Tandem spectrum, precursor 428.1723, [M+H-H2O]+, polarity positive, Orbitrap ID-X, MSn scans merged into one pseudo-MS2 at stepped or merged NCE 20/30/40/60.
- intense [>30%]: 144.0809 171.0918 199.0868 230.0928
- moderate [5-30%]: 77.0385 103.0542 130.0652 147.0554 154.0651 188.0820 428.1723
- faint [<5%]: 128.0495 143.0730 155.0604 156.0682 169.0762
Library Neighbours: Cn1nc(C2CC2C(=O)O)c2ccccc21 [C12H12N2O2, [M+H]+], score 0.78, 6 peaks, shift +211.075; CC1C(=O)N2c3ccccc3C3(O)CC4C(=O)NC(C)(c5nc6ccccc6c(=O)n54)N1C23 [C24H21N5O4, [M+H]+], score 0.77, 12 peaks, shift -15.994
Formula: C24H23N5O4
Diagnostic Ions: 77.0385 = phenyl
Class: Organoheterocyclic compounds > Diazanaphthalenes > Benzodiazines
Np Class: Alkaloids / Anthranilic acid alkaloids
Smiles: CC1NC2N(C1=O)c1ccccc1C2(O)CC1C(=O)NC(C)c2nc3ccccc3c(=O)n21
Name: Fumiquinazoline a
Reported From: Aspergillus fumigatus
